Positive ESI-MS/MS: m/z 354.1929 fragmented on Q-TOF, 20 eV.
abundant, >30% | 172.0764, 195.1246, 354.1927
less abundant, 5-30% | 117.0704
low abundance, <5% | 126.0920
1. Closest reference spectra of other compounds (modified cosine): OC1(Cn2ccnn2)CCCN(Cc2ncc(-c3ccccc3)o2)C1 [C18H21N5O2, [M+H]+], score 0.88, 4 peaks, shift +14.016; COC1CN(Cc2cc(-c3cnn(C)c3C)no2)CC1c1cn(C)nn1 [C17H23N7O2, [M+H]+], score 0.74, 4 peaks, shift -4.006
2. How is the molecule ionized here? [M+H]+
3. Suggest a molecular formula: C19H23N5O2
4. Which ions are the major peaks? 195.1246 C9H15N4O+, 172.0764 C11H10NO+
5. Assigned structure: COC1CN(Cc2ncc(-c3ccc(C)cc3)o2)CC1c1cn(C)nn1
